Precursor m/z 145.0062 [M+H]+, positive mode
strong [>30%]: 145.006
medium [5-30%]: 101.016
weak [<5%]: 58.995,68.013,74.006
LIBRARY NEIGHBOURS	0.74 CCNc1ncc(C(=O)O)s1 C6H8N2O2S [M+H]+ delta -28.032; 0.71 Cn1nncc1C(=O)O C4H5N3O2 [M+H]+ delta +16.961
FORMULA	C4H4N2O2S
PRECURSOR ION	C4H5N2O2S+
FRAGMENTS	101.016 C3H5N2S+
INSTRUMENT	Orbitrap ID-X
COLLISION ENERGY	NCE 20
